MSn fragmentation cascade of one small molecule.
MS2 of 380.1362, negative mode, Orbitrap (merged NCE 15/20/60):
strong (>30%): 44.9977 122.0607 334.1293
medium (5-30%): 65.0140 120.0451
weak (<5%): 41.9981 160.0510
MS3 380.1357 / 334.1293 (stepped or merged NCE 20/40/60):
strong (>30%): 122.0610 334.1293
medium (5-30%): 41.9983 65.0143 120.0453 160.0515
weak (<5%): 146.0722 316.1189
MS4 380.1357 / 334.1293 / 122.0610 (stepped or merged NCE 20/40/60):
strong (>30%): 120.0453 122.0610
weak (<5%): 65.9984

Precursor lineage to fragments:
C19H18N5O4-, minus CH2O2 gives C18H16N5O2-, minus C11H8N4O gives C7H8NO-
adduct	[M+HCOO]-
formula	C18H17N5O2
name	Lck inhibitor 2
smiles	Cc1ccc(O)cc1Nc1ccnc(Nc2cccc(C(N)=O)c2)n1
